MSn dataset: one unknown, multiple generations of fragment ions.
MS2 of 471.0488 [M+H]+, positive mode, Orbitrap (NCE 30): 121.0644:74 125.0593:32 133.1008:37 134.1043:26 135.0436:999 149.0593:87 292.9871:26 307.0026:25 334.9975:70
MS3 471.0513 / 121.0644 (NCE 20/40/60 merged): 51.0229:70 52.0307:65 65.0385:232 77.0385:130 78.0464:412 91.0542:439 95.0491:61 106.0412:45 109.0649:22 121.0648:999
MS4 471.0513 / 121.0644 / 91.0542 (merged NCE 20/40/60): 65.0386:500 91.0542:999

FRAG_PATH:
C22H19N2O4S3+, minus C14H10N2O3S3 gives C8H9O+, minus CH2O gives C7H7+
{"formula": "C22H18N2O4S3", "smiles": "n1sc(SCC(=O)c2cccc(OC)c2)c(C#N)c1SCC(=O)c1cccc(OC)c1"}
